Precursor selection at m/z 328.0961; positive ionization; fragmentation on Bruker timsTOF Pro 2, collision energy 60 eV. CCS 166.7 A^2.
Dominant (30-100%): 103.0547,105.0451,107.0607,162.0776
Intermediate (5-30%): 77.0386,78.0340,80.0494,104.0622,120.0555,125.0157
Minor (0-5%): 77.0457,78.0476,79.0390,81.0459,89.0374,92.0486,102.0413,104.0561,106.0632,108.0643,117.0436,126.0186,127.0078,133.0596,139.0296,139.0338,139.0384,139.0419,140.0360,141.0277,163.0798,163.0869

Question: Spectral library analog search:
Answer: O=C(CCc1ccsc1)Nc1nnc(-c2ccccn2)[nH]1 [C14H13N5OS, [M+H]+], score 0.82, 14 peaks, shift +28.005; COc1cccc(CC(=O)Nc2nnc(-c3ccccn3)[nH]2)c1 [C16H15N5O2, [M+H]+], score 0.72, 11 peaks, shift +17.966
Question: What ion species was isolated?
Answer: [M+H]+
Question: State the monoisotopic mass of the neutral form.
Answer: 327.0887
Question: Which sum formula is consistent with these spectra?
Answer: C16H14ClN5O
Question: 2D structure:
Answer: c1ccc(Cl)c(CCC(=O)Nc2nnc(-c3ccccn3)[nH]2)c1
